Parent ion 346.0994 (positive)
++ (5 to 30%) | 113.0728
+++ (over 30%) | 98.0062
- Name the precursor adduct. [M+Na]+
- Which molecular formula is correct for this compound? C15H18FN3O2S
- Ion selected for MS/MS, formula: C15H18FN3NaO2S+
- Give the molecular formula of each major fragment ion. 98.0062 C4H4NS+
- Tentative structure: CC(COc1ccccc1F)NC(=O)N(C)Cc1nccs1
- Which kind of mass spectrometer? Bruker timsTOF Pro 2
- CE: 60 eV
- CCS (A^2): 173.3
